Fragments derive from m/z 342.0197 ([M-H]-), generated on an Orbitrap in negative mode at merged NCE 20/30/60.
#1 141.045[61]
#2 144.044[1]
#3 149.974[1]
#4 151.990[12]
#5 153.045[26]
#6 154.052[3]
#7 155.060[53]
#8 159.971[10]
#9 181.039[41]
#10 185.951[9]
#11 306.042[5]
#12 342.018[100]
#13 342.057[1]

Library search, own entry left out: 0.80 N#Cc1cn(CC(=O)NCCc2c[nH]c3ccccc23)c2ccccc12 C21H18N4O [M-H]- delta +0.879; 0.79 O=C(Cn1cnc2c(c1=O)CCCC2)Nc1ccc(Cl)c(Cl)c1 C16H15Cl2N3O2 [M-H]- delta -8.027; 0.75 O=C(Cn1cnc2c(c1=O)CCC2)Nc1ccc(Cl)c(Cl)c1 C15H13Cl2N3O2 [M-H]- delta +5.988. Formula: C17H11Cl2N3O. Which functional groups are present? amide; nitrile; benzene ring; indole; aryl chloride. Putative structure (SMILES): N#Cc1cn(CC(=O)Nc2cccc(Cl)c2Cl)c2ccccc12.
